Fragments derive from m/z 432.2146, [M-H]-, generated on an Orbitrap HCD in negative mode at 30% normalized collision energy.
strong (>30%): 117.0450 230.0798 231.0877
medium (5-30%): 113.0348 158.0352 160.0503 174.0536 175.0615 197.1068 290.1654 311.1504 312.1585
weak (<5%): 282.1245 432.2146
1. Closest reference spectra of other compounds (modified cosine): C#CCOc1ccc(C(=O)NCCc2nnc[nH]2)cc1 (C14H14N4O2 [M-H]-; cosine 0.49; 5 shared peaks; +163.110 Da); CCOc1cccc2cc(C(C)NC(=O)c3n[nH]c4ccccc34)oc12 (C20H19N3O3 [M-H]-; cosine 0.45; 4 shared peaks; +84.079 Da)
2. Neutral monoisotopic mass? 433.2226
3. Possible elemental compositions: C23H27N7O2 (-1.7 ppm), C12H29F2N9O6 (+2.3 ppm), C17H31F4N3O5 (+4.4 ppm); 59 CHNOPSFCl formulas within 5 ppm
4. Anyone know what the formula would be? C23H27N7O2
5. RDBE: 14
6. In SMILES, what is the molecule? CCC(=O)NNC(=O)c1ccc(-n2nnnc2C2(Nc3ccccc3)CCCCC2)cc1
